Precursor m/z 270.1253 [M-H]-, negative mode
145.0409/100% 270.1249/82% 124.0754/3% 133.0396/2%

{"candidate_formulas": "C15H17N3O2 (+1.8 ppm), C7H21N5O4S (+4.2 ppm), C10H17F4N3O (+6.6 ppm), C8H14FN9O (+7.5 ppm); 19 CHNOPSFCl formulas within 10 ppm", "formula": "C15H17N3O2", "groups": "amide, benzene ring, imidazole", "smiles": "c12cc(CNC(=O)C3CC=CCC3)ccc1[nH]c(=O)[nH]2", "instrument": "Bruker timsTOF Pro 2", "collision_energy": "20 eV", "ccs": "175.9"}
